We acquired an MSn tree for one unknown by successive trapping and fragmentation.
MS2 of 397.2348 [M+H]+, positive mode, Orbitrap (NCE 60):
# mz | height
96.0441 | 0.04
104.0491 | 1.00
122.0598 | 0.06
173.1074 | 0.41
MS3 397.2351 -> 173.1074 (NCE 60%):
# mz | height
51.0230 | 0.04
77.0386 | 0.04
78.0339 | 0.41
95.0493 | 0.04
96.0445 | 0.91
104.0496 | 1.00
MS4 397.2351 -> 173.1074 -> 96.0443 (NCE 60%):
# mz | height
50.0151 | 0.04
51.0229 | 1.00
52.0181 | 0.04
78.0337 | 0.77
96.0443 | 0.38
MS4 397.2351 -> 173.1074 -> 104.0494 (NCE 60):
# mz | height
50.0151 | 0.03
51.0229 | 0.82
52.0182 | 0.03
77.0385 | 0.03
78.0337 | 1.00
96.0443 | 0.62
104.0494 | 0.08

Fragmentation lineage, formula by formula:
C21H29N6O2+ -(C10H16N4O2)-> C11H13N2+
Formula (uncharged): C21H28N6O2. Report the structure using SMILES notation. CC(C)c1nc(CNC2CCN(c3cc(=O)n(C)c(=O)n3C)C2)c2ccccn12.
